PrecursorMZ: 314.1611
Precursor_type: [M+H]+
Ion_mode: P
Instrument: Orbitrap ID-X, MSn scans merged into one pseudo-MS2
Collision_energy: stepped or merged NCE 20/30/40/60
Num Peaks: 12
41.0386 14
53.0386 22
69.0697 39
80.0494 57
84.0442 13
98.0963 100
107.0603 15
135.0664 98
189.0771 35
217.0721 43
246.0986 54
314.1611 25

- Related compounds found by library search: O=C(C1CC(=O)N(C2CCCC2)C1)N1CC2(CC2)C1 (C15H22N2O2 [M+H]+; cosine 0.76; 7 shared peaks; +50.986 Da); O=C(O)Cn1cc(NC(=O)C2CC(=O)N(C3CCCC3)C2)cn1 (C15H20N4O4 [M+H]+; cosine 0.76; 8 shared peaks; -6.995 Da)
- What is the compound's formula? C16H19N5O2
- Functional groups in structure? amide; lactam; benzene ring
- Enter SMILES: O=C(Nc1ccc2n[nH]nc2c1)C1CC(=O)N(C2CCCC2)C1
